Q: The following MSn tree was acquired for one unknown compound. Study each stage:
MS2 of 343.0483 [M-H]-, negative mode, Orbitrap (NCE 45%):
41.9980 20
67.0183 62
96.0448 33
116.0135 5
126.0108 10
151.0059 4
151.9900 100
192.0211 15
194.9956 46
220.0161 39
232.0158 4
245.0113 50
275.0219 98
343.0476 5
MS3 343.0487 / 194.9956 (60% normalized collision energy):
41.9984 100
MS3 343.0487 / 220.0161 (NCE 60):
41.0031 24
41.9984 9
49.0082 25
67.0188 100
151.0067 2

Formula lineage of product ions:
C17H12ClN2O4-, minus C9H8O2 gives C8H4ClN2O2-
C17H12ClN2O4-, minus C6H5NO2 gives C11H7ClNO2-
Q: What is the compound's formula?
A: C17H13ClN2O4
Q: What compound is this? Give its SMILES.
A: O=C(Nc1ccc(Cl)cc1C(=O)NCc1ccco1)c1ccco1
Q: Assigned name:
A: N-(4-chloro-2-{[(2-furylmethyl)amino]carbonyl}phenyl)-2-furamide
